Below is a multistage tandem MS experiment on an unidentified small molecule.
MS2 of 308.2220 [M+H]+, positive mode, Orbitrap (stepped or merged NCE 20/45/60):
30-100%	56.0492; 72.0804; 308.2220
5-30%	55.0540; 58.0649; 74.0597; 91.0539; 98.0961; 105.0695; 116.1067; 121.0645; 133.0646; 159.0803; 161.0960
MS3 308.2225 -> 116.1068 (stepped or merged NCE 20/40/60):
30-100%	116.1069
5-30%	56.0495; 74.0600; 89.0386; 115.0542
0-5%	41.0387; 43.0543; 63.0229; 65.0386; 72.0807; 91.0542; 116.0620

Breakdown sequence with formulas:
C18H30NO3+ -(C12H16O2)-> C6H14NO+
- What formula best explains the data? C18H29NO3
- What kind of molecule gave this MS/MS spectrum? Benzenoids > Phenols > Tyrosols and derivatives
- What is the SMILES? CC(C)NCC(O)COc1ccc(CCOCC2CC2)cc1
- Name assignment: Levobetaxolol
